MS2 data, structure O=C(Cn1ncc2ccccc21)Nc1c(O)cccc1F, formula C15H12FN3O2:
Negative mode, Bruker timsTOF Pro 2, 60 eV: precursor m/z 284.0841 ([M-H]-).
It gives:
intense, over 30%: 126.037,105.022
moderate, 5 to 30%: 78.035,117.046
